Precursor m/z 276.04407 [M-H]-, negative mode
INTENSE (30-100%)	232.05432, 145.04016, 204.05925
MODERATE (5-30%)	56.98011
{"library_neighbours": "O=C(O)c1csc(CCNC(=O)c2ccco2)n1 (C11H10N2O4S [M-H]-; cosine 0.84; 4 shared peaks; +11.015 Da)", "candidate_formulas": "C7H18Cl2N3O2P (-0.1 ppm), C15H7F4N (-0.4 ppm), C7H11F4N3O2S (+1.9 ppm), C12H11N3O3S (-2.8 ppm); 20 CHNOPSFCl formulas within 5 ppm", "formula": "C12H11N3O3S", "smiles": "O=C(O)c1csc(CCNC(=O)c2ccccn2)n1", "instrument": "Orbitrap ID-X", "collision_energy": "NCE 20%"}
